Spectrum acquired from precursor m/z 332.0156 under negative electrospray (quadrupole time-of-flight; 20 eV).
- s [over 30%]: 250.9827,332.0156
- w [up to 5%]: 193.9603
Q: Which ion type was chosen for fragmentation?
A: [M-H]-
Q: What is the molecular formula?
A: C13H12BrN5O
Q: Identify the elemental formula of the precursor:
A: C13H11BrN5O-
Q: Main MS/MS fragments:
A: 250.9827 C10H8BrN2O-, 193.9603 C8H5BrN-
Q: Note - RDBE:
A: 10
Q: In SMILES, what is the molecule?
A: c1(Br)ccc2[nH]c(C(=O)N(C)Cc3nnc[nH]3)cc2c1
